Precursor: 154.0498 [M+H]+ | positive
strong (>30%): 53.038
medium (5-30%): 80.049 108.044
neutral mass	153.0426
formula	C7H7NO3
smiles	Cc1cc(C(=O)O)[nH]c(=O)c1
instrument	Orbitrap ID-X
collision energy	60% (normalized)
